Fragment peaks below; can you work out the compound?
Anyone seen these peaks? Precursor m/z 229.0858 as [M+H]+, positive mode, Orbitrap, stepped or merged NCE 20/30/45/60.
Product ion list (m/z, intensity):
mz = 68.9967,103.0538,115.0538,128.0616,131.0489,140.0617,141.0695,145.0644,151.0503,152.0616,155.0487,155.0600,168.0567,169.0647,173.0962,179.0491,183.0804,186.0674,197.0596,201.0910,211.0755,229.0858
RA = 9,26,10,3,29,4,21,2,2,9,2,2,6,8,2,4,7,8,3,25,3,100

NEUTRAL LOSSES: CO (carbon monoxide) to 201.0910
FORMULA: C14H12O3
NAME: Desmethoxyyangonin
SMILES: COc1cc(C=Cc2ccccc2)oc(=O)c1
